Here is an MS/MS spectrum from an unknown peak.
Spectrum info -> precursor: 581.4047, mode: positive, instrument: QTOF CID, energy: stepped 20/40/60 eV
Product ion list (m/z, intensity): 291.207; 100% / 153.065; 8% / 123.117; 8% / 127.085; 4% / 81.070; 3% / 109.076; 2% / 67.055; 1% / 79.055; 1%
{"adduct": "[2M+H]+", "formula": "C17H26N2O2", "smiles": "N#CCC1(O)CCN(C(=O)CC(C2CCC2)C2CCC2)C1"}
